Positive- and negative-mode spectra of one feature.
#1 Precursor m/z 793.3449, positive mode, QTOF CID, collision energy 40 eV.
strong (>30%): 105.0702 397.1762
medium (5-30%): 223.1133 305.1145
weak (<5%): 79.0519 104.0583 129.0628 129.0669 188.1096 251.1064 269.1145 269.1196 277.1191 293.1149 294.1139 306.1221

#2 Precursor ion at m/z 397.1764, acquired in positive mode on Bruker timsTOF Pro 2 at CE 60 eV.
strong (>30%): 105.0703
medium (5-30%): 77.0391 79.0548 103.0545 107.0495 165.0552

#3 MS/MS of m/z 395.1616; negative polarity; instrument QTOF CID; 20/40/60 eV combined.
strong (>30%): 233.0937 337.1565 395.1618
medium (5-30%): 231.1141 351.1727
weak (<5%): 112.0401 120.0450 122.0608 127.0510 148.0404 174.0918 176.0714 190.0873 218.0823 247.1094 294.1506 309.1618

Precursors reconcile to 396.1688 from 793.3449 as [2M+H]+; 396.1691 from 397.1764 as [M+H]+; 396.1689 from 395.1616 as [M-H]-.
Suggest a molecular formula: C22H24N2O5. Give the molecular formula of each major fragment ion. from the [M-H]- precursor, 351.1727 C21H23N2O3-, 337.1565 C20H21N2O3-, 233.0937 C12H13N2O3-, 231.1141 C13H15N2O2-, 176.0714 C10H10NO2-. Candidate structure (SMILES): Cc1ccc(CN2C(=O)CCC2C(=O)NCc2cccc(OCC(=O)O)c2)cc1. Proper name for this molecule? 2-{3-[({1-[(4-methylphenyl)methyl]-5-oxopyrrolidin-2-yl}formamido)methyl]phenoxy}acetic acid.
